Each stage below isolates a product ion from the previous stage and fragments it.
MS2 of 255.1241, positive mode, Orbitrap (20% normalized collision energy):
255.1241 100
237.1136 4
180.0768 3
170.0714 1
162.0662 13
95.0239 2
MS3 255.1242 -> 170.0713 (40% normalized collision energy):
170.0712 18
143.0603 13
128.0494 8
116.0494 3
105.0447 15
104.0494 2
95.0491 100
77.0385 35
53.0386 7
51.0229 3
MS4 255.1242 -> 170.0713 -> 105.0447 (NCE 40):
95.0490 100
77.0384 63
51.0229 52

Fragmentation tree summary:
C14H15N4O+ -(C4H7NO)-> C10H8N3+ -(C4H3N)-> C6H5N2+
Adduct: [M+H]+
Formula: C14H14N4O
Smiles: Nc1nc(C2CC2)ncc1C(=O)Nc1ccccc1
